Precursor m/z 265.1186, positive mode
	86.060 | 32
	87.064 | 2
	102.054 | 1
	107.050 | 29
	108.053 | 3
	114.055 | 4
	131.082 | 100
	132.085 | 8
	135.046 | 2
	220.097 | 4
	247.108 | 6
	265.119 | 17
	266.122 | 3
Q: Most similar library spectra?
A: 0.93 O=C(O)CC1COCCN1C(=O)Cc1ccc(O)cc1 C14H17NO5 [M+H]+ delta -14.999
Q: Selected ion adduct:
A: [M+H]+
Q: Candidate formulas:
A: C13H16N2O4 (+1.2 ppm), C11H21O5P (-5.1 ppm), C13H19ClF2O (+7.9 ppm); 17 CHNOPSFCl formulas within 10 ppm
Q: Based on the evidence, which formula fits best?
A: C13H16N2O4
Q: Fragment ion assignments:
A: 131.082 C5H11N2O2+, 107.050 C7H7O+, 86.060 C4H8NO+
Q: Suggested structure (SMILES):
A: c1cccc(CC(=O)N2CCOC(C(N)=O)C2)c1O
Q: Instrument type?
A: Bruker timsTOF Pro 2
Q: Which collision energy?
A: 20 eV
Q: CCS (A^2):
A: 155.2
